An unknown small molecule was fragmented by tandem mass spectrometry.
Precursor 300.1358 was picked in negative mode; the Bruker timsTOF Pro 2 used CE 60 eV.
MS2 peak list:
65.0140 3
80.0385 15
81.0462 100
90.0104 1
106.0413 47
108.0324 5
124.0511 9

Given [M-H]-, one obtains M = 300.1358 + 1.0073 = 301.1431 Da.
31 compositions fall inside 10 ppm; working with C16H19N3O3 (+1.4 ppm; RDBE 9).
Assigned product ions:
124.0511 C5H6N3O-, loss of C11H12O2
108.0324 C5H4N2O-, loss of C11H14NO2
106.0413 C5H4N3-, loss of C11H14O3
81.0462 C4H5N2-, loss of C12H13NO3
80.0385 C4H4N2-, loss of C12H14NO3
Likely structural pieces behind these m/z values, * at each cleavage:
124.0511 *NC(=O)c1cn[nH]c1C
108.0324 *C(=O)c1cn[nH]c1C
81.0462 *c1cn[nH]c1C
80.0385 *c1cn[nH]c1C
Identification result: methyl 2-methyl-3-[(5-methyl-1H-pyrazol-4-yl)formamido]-3-phenylpropanoate (C16H19N3O3) with SMILES COC(=O)C(C)C(NC(=O)c1cn[nH]c1C)c1ccccc1.
